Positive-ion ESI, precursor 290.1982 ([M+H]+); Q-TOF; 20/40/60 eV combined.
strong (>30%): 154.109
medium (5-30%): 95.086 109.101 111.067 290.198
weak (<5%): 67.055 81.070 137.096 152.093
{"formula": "C15H23N5O", "smiles": "O=C(CC1CC2CCC1C2)N1CCN(c2nc[nH]n2)CC1"}
